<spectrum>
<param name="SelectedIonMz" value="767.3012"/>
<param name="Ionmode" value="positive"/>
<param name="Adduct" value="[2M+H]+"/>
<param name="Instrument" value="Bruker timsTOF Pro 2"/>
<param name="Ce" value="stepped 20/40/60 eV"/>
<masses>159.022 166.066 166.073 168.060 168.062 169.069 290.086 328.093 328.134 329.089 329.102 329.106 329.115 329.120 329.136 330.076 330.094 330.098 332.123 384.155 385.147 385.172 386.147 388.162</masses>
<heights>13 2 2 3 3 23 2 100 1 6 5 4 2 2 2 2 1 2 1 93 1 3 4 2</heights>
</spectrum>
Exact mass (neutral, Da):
383.1479
Proposed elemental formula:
C18H23F2N3O2S
Determine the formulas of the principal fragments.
384.155 C18H24F2N3O2S+, 328.093 C14H16F2N3O2S+, 159.022 C5H7N2O2S+
Putative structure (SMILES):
Cc1nn(C(C)(C)C)c(C)c1S(=O)(=O)N1CCCc2ccc(F)c(F)c21
Identify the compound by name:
1-[(1-tert-butyl-3,5-dimethyl-1H-pyrazol-4-yl)sulfonyl]-7,8-difluoro-1,2,3,4-tetrahydroquinoline
